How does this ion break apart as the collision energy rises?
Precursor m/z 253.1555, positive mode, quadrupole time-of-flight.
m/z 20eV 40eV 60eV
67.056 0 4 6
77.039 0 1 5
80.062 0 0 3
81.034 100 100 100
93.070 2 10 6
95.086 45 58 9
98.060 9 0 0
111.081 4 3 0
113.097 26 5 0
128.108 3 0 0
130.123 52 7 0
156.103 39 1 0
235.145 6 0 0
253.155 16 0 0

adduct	[M+H]+
fragments	156.103 C8H14NO2+, 130.123 C7H16NO+, 113.097 C7H13O+, 95.086 C7H11+, 81.034 C5H5O+
formula	C13H20N2O3
name	3-[(furan-2-yl)methyl]-1-[(2-methyloxan-4-yl)methyl]urea
smiles	C1CC(CNC(=O)NCc2ccco2)CC(C)O1
